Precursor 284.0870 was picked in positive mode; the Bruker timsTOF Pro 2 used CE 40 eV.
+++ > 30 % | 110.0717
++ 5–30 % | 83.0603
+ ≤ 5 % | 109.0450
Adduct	[M+H]+
Neutral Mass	283.0791
Formula	C12H14FN3O2S
Fragments	110.0717 C5H8N3+, 83.0603 C4H7N2+
Groups	sulfonamide, benzene ring, pyrazole, aryl fluoride
Smiles	Cc1cc(NS(=O)(=O)c2ccc(C)c(F)c2)n(C)n1
